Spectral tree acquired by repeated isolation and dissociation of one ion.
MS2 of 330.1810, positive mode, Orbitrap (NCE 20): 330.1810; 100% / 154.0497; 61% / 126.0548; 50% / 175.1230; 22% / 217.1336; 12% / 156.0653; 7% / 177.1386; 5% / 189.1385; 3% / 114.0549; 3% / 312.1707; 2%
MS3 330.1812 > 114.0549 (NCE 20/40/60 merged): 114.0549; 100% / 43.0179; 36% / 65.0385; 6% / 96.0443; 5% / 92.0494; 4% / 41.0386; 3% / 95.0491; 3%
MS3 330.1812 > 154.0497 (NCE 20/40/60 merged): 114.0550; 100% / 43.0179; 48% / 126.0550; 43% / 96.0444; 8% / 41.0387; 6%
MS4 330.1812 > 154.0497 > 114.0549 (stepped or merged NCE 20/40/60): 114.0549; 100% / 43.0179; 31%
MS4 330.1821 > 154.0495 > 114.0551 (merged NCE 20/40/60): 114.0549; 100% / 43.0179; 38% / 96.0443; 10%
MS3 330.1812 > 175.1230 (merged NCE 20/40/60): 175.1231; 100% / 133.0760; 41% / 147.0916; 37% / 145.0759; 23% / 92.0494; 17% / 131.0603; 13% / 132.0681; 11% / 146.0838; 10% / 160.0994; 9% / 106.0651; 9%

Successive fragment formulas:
C18H24N3O3+ -(C13H16N2O)-> C5H8NO2+
C18H24N3O3+ -(C11H16N2)-> C7H8NO3+ -(C2O)-> C5H8NO2+
C18H24N3O3+ -(C11H16N2)-> C7H8NO3+ -(C2O)-> C5H8NO2+
C18H24N3O3+ -(C7H9NO3)-> C11H15N2+
adduct	[M+H]+
formula	C18H23N3O3
smiles	Cc1cc(COCC(=O)N2c3ccccc3N(C)CCC2C)no1
